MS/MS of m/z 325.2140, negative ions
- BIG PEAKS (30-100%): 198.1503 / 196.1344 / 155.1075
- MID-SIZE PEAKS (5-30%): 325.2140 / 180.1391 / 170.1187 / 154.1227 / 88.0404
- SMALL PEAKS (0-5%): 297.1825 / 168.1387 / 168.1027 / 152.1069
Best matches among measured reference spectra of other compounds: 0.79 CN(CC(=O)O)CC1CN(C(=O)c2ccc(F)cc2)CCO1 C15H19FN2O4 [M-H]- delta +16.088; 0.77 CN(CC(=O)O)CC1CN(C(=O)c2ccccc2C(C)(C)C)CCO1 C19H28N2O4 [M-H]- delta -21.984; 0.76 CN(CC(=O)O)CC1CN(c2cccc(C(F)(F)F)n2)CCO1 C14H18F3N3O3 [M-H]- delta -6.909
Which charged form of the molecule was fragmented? [M-H]-
Based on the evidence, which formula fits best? C17H30N2O4
Number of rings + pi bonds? 4
Tentative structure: CC(C)CC1(C(=O)N2CCOC(CN(C)CC(=O)O)C2)CCC1
MS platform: Bruker timsTOF Pro 2
Which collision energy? 40 eV
Collision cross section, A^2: 180.5
